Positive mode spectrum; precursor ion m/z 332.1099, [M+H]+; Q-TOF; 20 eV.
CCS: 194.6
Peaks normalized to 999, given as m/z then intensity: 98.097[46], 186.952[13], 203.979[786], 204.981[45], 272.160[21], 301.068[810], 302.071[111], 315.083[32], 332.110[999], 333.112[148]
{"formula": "C13H21N3O3S2", "smiles": "CNCC1CCN(C(=O)c2cc(S(N)(=O)=O)c(C)s2)CC1"}
